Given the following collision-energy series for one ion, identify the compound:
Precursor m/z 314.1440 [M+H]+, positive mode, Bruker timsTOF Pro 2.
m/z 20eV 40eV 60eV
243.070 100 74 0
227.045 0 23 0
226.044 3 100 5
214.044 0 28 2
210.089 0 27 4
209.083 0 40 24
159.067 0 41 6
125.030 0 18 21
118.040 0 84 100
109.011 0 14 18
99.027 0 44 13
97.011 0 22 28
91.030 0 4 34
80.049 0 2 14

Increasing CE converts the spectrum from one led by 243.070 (C12H11N4S+) to one led by 118.040 (C6H4N3+).
1. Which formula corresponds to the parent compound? C16H19N5S
2. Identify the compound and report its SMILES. N#Cc1ccc(NCC(c2cccs2)N2CCCC2)nc1N
